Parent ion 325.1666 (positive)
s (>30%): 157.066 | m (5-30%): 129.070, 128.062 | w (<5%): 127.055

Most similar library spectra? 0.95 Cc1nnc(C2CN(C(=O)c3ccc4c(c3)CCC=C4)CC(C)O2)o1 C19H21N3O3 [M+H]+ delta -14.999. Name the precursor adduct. [M+H]+. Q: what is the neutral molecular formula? C18H20N4O2. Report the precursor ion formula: C18H21N4O2+. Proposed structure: O=C(c1ccc2c(c1)CCC=C2)N1CCCCC1c1nc(=O)[nH][nH]1. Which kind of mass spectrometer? Bruker timsTOF Pro 2. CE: 40 eV. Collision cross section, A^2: 178.9.
